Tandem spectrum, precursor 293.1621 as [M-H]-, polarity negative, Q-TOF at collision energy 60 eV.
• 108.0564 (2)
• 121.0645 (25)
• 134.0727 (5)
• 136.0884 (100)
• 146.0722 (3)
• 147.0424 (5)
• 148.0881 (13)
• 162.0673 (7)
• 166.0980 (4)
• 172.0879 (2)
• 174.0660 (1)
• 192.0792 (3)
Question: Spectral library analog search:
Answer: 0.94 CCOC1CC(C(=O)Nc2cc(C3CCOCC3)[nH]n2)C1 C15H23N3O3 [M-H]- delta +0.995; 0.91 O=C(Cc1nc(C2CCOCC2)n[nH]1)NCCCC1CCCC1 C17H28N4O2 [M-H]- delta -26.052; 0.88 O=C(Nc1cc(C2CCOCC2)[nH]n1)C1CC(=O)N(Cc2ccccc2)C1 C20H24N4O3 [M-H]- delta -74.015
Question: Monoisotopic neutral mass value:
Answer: 294.1692
Question: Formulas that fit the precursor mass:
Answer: C14H22N4O3 (+0.6 ppm), C12H24F2N4S (+1.4 ppm), C13H26O7 (+5.2 ppm); 15 CHNOPSFCl formulas within 10 ppm
Question: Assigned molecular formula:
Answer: C14H22N4O3
Question: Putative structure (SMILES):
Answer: O=C(CC1COCCN1)Nc1cc(C2CCOCC2)[nH]n1
